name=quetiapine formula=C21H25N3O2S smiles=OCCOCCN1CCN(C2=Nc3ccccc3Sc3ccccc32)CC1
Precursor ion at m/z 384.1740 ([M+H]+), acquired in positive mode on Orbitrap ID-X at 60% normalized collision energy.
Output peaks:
45.0336 5 C2H5O+
70.0651 7 C4H8N+
96.0807 3 C6H10N+
158.1176 2 C8H16NO2+
209.0298 3 C13H7NS+
210.0374 37 C13H8NS+
219.0918 4 C15H11N2+
221.1076 100 C15H13N2+
228.0479 3
247.1231 25 C17H15N2+
253.0795 30 C15H13N2S+
279.0956 6 C17H15N2S+
